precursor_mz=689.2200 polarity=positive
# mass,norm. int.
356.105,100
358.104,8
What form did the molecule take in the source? [2M+Na]+
What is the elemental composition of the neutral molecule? C16H19N3O3S
Instrument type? Bruker timsTOF Pro 2
Energy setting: 20 eV
CCS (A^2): 249.1
